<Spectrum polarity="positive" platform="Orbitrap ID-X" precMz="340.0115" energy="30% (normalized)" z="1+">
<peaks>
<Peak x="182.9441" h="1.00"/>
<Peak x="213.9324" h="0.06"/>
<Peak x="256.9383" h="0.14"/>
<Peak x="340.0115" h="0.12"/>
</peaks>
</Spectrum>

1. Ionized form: [M+H]+
2. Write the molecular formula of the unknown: C13H14BrN3OS
3. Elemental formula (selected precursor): C13H15BrN3OS+
4. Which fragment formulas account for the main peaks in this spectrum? 182.9441 C7H4BrO+
5. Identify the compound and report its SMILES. s1nc(C(C)(C)C)nc1NC(=O)c1ccccc1Br
